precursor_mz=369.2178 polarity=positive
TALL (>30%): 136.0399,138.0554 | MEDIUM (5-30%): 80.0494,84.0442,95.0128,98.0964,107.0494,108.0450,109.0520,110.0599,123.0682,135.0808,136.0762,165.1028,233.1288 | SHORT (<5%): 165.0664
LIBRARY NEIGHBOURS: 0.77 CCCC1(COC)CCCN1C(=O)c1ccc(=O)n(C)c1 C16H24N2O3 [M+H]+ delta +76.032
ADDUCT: [M+H]+
CANDIDATE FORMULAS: C22H28N2O3 (+1.4 ppm), C14H32N4O5S (+3.2 ppm), C21H33ClO3 (-3.5 ppm), C17H34FO5P (-6.2 ppm), C15H33N2O6P (+7.9 ppm); 46 CHNOPSFCl formulas within 10 ppm
FORMULA: C22H28N2O3
PRECURSOR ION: C22H29N2O3+
FRAGMENTS: 165.1028 C9H13N2O+; 138.0554 C7H8NO2+; 136.0399 C7H6NO2+; 108.0450 C6H6NO+; 107.0494 C7H7O+
GROUPS: amide; benzene ring; pyridine; piperidine
NAME: 5-{4-[2-(4-ethoxyphenyl)ethyl]piperidine-1-carbonyl}-1-methyl-1,2-dihydropyridin-2-one
SMILES: CCOc1ccc(CCC2CCN(C(=O)c3ccc(=O)n(C)c3)CC2)cc1
INSTRUMENT: Bruker timsTOF Pro 2
COLLISION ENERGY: 60 eV
CCS: 190.3
